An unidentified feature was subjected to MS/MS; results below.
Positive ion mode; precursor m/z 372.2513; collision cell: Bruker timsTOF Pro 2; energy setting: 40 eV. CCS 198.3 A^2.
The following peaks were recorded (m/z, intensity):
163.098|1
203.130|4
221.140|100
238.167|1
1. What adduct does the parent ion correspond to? [M+H]+
2. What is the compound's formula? C19H29N7O
3. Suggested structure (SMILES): CN(C)c1cc(N2CC(O)CC2CNCc2cc(C3CCC3)[nH]n2)ncn1
